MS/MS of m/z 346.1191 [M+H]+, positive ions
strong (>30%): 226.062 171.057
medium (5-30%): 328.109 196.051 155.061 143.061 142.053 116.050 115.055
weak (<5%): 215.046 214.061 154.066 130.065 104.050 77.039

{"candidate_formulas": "C20H15N3O3 (+1.4 ppm), C18H17F2N3S (+2.0 ppm), C10H13F6N7 (-5.3 ppm), C16H21ClFNO4 (-7.2 ppm); 76 CHNOPSFCl formulas within 10 ppm", "formula": "C20H15N3O3", "fragments": "328.109 C20H14N3O2+, 226.062 C12H8N3O2+, 171.057 C10H7N2O+, 143.061 C9H7N2+, 142.053 C9H6N2+", "smiles": "O=C(O)c1cc(C(=O)NCC#Cc2ccccc2)n(-c2ccccc2)n1", "instrument": "Bruker timsTOF Pro 2", "collision_energy": "40 eV", "ccs": "190.7"}
